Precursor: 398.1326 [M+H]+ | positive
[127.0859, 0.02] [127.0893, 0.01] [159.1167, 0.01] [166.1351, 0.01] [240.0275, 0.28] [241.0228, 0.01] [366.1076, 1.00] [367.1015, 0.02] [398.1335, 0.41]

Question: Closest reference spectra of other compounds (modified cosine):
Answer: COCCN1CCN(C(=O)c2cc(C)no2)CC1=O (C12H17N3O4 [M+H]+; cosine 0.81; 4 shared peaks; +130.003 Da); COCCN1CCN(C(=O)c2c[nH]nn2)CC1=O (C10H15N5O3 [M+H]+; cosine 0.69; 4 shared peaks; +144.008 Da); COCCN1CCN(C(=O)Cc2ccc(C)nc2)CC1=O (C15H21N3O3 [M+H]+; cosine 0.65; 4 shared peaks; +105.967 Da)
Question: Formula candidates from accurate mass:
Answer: C18H18F3N3O4 (+1.0 ppm), C12H23ClF3N3O6 (+6.5 ppm), C15H28Cl2F3NOS (+8.2 ppm), C21H15N7O2 (-8.6 ppm); 148 CHNOPSFCl formulas within 10 ppm
Question: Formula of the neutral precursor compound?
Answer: C18H18F3N3O4
Question: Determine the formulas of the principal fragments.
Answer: 366.1076 C17H15F3N3O3+; 240.0275 C11H5F3NO2+
Question: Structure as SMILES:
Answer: COC(=O)N1CCN(C(=O)c2cc3ccc(C(F)(F)F)cc3[nH]c2=O)CC1C
Question: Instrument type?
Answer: Bruker timsTOF Pro 2
Question: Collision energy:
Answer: 20 eV
Question: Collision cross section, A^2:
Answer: 190.9
